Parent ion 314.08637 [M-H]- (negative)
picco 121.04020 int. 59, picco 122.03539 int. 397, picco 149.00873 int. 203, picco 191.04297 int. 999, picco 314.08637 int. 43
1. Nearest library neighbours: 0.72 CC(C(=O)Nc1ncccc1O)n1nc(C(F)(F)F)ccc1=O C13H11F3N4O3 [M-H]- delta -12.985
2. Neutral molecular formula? C12H12F3N5O2
3. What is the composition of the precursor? C12H11F3N5O2-
4. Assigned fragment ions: 122.03539 C5H4N3O-, 121.04020 C6H5N2O-
5. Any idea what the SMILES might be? Cc1cc(NC(=O)C(C)n2nc(C(F)(F)F)ccc2=O)n[nH]1
6. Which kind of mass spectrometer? Orbitrap ID-X
7. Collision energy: NCE 20
